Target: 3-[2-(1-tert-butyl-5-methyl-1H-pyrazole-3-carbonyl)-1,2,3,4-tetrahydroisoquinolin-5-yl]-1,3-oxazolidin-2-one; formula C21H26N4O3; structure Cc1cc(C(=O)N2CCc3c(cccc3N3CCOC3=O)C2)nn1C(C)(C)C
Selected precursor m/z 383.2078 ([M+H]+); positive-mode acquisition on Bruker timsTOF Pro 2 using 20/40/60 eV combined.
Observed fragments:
above 30% of base peak:
109.0401 [C5H5N2O+],219.1133 [C12H15N2O2+],327.1458 [C17H19N4O3+]
5-30%:
158.0971 [C11H12N+],190.0863 [C11H12NO2+],202.0867 [C12H12NO2+],217.0976 [C12H13N2O2+],383.2084 [C21H27N4O3+]
below 5%:
130.0656 [C9H8N+],143.0734 [C10H9N+],146.0970 [C10H12N+]
CCS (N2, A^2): 196.6
